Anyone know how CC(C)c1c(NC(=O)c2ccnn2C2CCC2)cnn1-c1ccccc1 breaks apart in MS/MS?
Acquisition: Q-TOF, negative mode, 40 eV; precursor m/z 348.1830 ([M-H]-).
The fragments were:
{348.1839, 10.5} C20H22N5O-;{294.1357, 11.8} C16H16N5O-;{278.1176, 18.4} C16H14N4O-;{267.1248, 2.4};{250.0874, 4.6} C14H10N4O-;
{226.0993, 6.6} C13H12N3O-;{224.0704, 4.3} C12H8N4O-;{199.0883, 13.3} C12H11N2O-;{184.0524, 2.6} C10H6N3O-;{171.0924, 8.8} C11H11N2-;
{157.0409, 12.8};{156.0808, 5.3} C11H10N-;{150.0671, 8.2} C7H8N3O-;{121.0765, 7.9} C7H9N2-;{110.0363, 4.5} C4H4N3O-;
{94.0664, 100.0} C6H8N-;{93.0459, 4.3} C5H5N2-;{92.0496, 2.6} C6H6N-;{67.0301, 73.4} C3H3N2-;{66.0347, 13.6}
CCS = 194.3
